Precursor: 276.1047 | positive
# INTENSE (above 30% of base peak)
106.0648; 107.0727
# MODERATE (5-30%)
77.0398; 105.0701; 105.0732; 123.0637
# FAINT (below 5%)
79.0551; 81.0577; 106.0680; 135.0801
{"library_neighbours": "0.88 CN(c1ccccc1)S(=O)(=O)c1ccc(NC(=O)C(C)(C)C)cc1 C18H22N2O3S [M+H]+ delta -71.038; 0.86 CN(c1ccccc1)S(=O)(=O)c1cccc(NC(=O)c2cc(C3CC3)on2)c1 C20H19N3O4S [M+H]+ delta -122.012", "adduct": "[M+H]+", "formula": "C15H17NO2S", "precursor_ion": "C15H18NO2S+", "diagnostic_ions": "77.0398 = phenyl", "rdbe": "8", "groups": "aniline nitrogen, sulfonamide, benzene ring", "name": "2,4-dimethyl-N-(2-methylphenyl)benzene-1-sulfonamide", "smiles": "Cc1ccc(S(=O)(=O)Nc2ccccc2C)c(C)c1", "instrument": "Bruker timsTOF Pro 2", "collision_energy": "40 eV", "ccs": "162.7"}
